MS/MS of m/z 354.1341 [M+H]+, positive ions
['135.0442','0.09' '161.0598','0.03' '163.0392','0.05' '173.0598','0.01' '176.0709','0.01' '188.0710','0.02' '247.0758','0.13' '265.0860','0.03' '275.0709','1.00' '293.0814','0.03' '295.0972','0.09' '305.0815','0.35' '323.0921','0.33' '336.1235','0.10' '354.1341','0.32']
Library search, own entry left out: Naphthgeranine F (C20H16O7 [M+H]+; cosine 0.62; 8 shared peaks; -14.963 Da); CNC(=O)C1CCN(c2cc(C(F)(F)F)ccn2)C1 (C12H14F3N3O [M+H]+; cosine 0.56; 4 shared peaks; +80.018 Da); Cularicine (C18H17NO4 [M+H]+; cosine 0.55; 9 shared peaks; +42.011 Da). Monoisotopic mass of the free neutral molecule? 353.1263. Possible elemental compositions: C12H21ClFN5O4 (+0.6 ppm), C20H19NO5 (+1.4 ppm), C9H22ClF2N5O5 (-2.6 ppm); 31 CHNOPSFCl formulas within 5 ppm. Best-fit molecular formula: C20H19NO5. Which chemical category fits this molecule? Alkaloids and derivatives > Benzophenanthridine alkaloids > Hexahydrobenzophenanthridine alkaloids. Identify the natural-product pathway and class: Alkaloids > Tyrosine alkaloids. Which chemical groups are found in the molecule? alcohol; tertiary amine; benzene ring. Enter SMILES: CN1Cc2c(ccc3c2OCO3)C2C(O)Cc3cc4c(cc3C21)OCO4. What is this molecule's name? Chelidonine. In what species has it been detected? Chelidonium majus, Stylophorum diphyllum, Sarcocapnos saetabensis, Sarcocapnos enneaphylla and others. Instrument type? Orbitrap ID-X. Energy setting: NCE 30%.
